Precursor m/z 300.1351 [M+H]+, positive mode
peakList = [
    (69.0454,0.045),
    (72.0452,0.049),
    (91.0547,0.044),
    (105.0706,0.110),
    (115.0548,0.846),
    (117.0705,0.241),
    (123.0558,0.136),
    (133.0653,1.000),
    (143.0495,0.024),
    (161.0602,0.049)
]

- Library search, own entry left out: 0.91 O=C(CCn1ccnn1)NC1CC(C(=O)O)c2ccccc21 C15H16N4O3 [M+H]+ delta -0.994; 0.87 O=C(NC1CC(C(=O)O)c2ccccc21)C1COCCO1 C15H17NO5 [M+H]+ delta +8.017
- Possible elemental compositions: C14H22NO4P (-2.7 ppm), C16H17N3O3 (+2.8 ppm), C13H21ClF3NO (+4.8 ppm), C16H17F4N (-6.3 ppm), C13H21N3O3S (-8.5 ppm); 30 CHNOPSFCl formulas within 10 ppm
- What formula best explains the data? C16H17N3O3
- Annotate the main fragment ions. 161.0602 C10H9O2+; 133.0653 C9H9O+; 123.0558 C6H7N2O+; 117.0705 C9H9+; 115.0548 C9H7+; 105.0706 C8H9+; 72.0452 C3H6NO+; 69.0454 C3H5N2+
- Identify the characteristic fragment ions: 91.0547 = benzyl/tropylium
- In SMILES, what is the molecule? O=C(CCn1cccn1)NC1CC(C(=O)O)c2ccccc21
- Instrument: Bruker timsTOF Pro 2
- CE: 40 eV
- Collision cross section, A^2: 170.3
